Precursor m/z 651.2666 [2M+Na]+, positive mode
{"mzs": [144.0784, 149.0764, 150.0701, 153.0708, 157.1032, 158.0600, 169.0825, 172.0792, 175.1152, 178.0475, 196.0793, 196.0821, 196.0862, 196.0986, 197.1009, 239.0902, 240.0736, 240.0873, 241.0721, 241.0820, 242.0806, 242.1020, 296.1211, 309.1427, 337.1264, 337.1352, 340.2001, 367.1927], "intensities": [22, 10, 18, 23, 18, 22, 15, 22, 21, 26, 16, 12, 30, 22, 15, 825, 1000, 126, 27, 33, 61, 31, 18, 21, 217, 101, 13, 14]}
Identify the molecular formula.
C16H18N4O3
What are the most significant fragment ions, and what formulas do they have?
337.1264 C16H18N4NaO3+, 239.0902 C11H12N4NaO+
Substructure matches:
carboxylic acid, amide, benzene ring
Can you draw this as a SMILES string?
N(C(=O)c1nnn(-c2ccc(C)cc2)c1C)C(C(=O)O)C1CC1
MS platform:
Bruker timsTOF Pro 2
Collision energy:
60 eV
Collision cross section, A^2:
262.2
